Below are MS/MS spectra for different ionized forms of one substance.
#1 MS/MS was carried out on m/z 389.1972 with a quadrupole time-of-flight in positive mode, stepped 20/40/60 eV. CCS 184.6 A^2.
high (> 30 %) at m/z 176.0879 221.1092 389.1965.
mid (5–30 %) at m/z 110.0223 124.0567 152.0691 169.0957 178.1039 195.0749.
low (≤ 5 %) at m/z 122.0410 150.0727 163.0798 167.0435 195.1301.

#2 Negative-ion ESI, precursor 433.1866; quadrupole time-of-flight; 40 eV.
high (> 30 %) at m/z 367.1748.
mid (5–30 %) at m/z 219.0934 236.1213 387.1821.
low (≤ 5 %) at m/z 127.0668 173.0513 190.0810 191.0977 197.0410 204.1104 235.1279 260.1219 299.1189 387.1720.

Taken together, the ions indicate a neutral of 388.1899 from 389.1972 as [M+H]+, 388.1884 from 433.1866 as [M+HCOO]-.
Based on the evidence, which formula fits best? C18H24F4N4O. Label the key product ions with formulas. from the [M+HCOO]- precursor, 387.1821 C18H23F4N4O-; 367.1748 C18H22F3N4O-; 219.0934 C12H12FN2O-; 191.0977 C11H12FN2-; 127.0668 C6H8FN2-. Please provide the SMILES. C(F)(F)(F)CN1CCC(NC(=O)NCC2CCN(c3ccc(F)cc3)C2)C1.
